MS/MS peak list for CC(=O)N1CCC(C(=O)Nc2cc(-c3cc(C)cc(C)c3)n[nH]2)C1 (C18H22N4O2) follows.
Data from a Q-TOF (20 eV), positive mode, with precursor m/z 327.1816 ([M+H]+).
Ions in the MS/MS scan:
98.0609/6 = C5H8NO+
140.0716/4 = C7H10NO2+
188.1193/100 = C11H14N3+
285.1712/3 = C16H21N4O+
309.1719/8 = C18H21N4O+
327.1820/87 = C18H23N4O2+
CCS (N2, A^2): 185.2
